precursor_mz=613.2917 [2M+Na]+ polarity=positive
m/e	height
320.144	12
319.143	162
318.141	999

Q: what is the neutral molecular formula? C12H20F3N3O2
MS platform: Bruker timsTOF Pro 2
CE: 20 eV
Collision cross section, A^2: 233.2
